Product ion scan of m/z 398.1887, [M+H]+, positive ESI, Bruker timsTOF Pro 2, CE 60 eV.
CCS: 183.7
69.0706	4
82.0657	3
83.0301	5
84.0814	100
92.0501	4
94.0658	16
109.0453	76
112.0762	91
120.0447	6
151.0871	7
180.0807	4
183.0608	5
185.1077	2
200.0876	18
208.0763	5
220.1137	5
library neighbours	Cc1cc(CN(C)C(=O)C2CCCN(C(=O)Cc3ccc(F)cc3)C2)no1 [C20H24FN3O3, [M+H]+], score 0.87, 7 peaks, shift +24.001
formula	C22H24FN3O3
precursor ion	C22H25FN3O3+
fragments	200.0876 C13H11FN+, 151.0871 C8H11N2O+, 112.0762 C6H10NO+, 109.0453 C7H6F+, 84.0814 C5H10N+
name	1-[2-(4-fluorophenyl)acetyl]-N-[3-(methylcarbamoyl)phenyl]piperidine-3-carboxamide
smiles	c1cc(F)ccc1CC(=O)N1CCCC(C(=O)Nc2cccc(C(=O)NC)c2)C1
